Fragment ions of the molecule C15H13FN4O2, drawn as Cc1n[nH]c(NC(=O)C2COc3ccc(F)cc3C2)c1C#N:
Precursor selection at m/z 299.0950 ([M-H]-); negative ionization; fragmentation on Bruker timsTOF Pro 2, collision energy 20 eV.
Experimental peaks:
Major (> 30 %) | 121.0517 133.0516 299.0956
Moderate (5–30 %) | 165.0354
CCS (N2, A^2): 169.3
